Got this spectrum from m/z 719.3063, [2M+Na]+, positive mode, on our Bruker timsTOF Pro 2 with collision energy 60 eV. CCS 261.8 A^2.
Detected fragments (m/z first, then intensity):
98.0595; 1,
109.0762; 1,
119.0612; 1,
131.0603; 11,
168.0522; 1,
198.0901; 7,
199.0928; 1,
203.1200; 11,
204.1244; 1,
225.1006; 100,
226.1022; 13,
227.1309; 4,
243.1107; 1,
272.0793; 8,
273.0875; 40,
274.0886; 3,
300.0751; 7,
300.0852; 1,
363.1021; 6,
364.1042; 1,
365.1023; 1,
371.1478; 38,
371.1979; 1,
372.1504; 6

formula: C20H20N4O2
fragments: 371.1478 C20H20N4NaO2+, 225.1006 C12H14N2NaO+, 131.0603 C8H7N2+
smiles: O=C(c1cccc(NCc2noc(-c3ccccc3)n2)c1)N1CCCC1
